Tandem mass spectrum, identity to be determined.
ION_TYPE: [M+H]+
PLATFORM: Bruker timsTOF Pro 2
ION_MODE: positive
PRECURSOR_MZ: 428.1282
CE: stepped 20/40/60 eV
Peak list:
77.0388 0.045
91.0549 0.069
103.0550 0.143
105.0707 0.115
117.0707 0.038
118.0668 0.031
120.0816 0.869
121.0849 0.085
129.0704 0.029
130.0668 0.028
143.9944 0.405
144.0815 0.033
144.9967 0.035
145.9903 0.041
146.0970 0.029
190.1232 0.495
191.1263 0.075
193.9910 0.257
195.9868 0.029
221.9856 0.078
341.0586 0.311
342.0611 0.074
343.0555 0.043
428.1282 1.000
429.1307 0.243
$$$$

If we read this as [M+H]+, the neutral should be 428.1282 - 1.0073 = 427.1209 Da.
Of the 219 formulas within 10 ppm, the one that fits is C19H23F2N3O2S2 (+2.2 ppm, RDBE 9).
Fragment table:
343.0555 C17H15N2O2S2+, loss of C2H9F2N
341.0586 C15H15F2N2OS2+, loss of morpholine (C4H9NO)
221.9856 C7H6F2NOS2+, loss of C12H18N2O
193.9910 C6H6F2NS2+, loss of C13H18N2O2
77.0388 C6H5+, loss of C13H19F2N3O2S2; phenyl
Fragment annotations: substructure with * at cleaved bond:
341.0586 *CC(NC(=O)Cc1sc(SC(F)F)nc1C)c1ccccc1
221.9856 *C(=O)Cc1sc(SC(F)F)nc1C
193.9910 *Cc1sc(SC(F)F)nc1C
77.0388 *c1ccccc1
It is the C19H23F2N3O2S2 compound drawn as c1cccc(C(CN2CCOCC2)NC(=O)Cc2sc(SC(F)F)nc2C)c1.
